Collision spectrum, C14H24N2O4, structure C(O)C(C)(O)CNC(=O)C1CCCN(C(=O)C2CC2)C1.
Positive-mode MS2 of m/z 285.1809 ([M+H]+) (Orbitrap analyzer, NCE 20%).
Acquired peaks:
69.0336|2; 112.0756|4; 152.1069|7; 180.1019|81; 197.1284|10; 198.1125|3; 199.1439|5; 217.1549|3; 237.1599|5; 249.1597|7; 267.1704|100; 285.1809|42
